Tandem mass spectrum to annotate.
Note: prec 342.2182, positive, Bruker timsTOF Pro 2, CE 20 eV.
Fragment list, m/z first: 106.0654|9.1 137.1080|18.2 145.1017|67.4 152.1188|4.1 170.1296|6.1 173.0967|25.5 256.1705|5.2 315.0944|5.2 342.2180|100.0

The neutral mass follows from [M+H]+ as 342.2182 - 1.0073 = 341.2109 Da.
Candidates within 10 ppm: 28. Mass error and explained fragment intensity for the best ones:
C20H27N3O2 +1.7 ppm, 96%
C15H28ClN7 +4.3 ppm, 92%
C13H24FN9O +6.3 ppm, 96%
Fragment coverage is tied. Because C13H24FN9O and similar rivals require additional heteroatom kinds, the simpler C20H27N3O2 is chosen (+1.7 ppm; RDBE 9).
Fragment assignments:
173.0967 C12H13O+, loss of C8H15N3O
170.1296 C8H16N3O+, loss of C12H12O
145.1017 C11H13+, loss of C9H15N3O2
137.1080 C8H13N2+, loss of C12H15NO2
106.0654 C7H8N+, loss of C13H20N2O2
Conclusion: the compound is Cc1cc(C)cc(C2(C(=O)N3CCCC(N4CCNC4=O)C3)CC2)c1, formula C20H27N3O2.
